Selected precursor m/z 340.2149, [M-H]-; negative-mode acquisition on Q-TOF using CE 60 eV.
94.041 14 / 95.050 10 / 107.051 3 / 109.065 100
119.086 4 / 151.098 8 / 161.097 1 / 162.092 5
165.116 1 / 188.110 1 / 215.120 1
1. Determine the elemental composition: C19H27N5O
2. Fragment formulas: 162.092 C10H12NO-, 151.098 C7H11N4-, 119.086 C9H11-, 107.051 C7H7O-, 94.041 C4H4N3-
3. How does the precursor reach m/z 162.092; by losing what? C9H14N4
4. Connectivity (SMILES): CCc1nc(CN2CCN(C(=O)c3ccc(C(C)C)cc3)CC2)n[nH]1
5. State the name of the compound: 1-[(5-ethyl-1H-1,2,4-triazol-3-yl)methyl]-4-[4-(propan-2-yl)benzoyl]piperazine
